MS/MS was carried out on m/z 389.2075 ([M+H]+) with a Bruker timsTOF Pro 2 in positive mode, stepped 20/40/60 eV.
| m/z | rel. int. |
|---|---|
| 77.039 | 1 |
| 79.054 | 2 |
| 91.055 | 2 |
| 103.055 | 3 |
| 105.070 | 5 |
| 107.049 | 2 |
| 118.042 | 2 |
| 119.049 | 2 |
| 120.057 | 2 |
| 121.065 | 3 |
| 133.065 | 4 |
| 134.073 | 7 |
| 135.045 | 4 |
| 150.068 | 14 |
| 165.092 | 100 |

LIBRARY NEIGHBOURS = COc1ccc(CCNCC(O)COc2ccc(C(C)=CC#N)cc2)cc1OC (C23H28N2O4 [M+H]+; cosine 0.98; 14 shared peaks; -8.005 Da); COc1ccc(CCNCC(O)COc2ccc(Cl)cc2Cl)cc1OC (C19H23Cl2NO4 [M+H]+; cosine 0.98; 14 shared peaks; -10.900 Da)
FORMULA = C21H28N2O5
PRECURSOR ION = C21H29N2O5+
FRAGMENTS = 165.092 C10H13O2+, 150.068 C9H10O2+, 134.073 C9H10O+
SMILES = O(C)c1ccc(C(C)NC(=O)NC(C)c2ccc(OC)c(OC)c2)cc1OC
